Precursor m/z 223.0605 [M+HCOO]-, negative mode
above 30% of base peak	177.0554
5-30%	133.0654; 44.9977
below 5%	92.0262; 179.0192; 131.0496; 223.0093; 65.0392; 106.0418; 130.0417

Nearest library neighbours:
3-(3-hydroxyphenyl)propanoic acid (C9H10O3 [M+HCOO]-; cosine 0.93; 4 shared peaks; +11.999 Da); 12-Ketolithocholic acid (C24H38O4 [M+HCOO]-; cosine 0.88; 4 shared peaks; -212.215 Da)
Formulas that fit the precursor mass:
C5H11ClN4O (+0.9 ppm), C8H12F2S (-2.7 ppm), C10H10O3 (-3.9 ppm)
Which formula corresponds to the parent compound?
C10H10O3
What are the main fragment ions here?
177.0554 C10H9O3-, 133.0654 C9H9O-, 131.0496 C9H7O-, 92.0262 C6H4O-, 44.9977 CHO2-
Give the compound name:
2-(3-hydroxyphenyl)cyclopropane-1-carboxylic acid
Structure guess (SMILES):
O=C(O)C1CC1c1cccc(O)c1
Instrument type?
Orbitrap ID-X
Energy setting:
NCE 15/20/60 merged
